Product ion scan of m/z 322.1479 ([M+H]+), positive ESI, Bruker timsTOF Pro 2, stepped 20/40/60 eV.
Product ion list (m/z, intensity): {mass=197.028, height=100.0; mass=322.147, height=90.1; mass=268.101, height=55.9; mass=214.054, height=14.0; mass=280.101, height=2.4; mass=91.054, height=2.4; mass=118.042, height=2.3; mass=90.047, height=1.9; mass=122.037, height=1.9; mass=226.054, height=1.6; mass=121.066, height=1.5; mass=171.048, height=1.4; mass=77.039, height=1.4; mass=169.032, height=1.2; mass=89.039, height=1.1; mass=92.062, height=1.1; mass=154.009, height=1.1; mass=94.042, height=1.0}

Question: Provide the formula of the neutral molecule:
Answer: C17H23NO3S
Question: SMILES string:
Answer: Cc1ccc(C(=O)N(C2CCC2)C2CCC2)cc1S(C)(=O)=O
